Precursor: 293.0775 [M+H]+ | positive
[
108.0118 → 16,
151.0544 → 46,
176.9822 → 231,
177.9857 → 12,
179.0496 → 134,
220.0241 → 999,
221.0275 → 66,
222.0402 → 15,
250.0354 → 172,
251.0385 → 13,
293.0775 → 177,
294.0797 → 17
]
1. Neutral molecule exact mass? 292.0693
2. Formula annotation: C11H14F2N2O3S
3. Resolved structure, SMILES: CN(C)C(=O)CN(C)S(=O)(=O)c1c(F)cccc1F
4. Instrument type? Bruker timsTOF Pro 2
5. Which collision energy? 20 eV
6. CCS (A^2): 154.8
